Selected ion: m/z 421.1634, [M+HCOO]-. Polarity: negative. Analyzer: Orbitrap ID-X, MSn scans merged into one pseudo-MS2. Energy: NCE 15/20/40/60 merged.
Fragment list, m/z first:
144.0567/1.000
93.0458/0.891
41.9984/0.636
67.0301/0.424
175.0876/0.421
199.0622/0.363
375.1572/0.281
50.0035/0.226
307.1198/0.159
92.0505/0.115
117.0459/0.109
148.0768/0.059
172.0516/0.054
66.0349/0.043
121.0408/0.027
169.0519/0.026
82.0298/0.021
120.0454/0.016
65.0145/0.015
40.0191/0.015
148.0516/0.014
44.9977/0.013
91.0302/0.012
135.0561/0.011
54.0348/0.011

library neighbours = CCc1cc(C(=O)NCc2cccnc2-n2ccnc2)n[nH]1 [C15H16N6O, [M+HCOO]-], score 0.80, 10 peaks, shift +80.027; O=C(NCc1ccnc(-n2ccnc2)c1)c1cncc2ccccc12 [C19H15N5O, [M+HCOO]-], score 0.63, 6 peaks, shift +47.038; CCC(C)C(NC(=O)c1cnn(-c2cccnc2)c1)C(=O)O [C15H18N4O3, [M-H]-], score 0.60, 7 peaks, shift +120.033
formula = C20H20N6O2
diagnostic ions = 41.9984 = cyanate
smiles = O=C(NCc1cccnc1-n1ccnc1)Nc1cccc(C(=O)NC2CC2)c1
